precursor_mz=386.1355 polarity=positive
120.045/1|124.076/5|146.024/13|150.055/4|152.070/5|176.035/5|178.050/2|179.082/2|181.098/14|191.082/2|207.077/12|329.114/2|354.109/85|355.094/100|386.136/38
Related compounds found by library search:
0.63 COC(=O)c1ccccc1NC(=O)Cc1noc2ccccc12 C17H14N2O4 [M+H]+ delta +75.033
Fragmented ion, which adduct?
[M+H]+
Formula:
C19H19N3O6
What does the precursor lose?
CH5N (methylamine) to 355.094, CH4O (methanol) to 354.109
Identify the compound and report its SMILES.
c1(C(=O)OC)ccc(NC(=O)C(=O)Nc2cc(C(=O)NC)ccc2OC)cc1
State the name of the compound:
methyl 4-({[2-methoxy-5-(methylcarbamoyl)phenyl]carbamoyl}formamido)benzoate
MS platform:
Bruker timsTOF Pro 2
Which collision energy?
20 eV
Collision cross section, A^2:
206.5
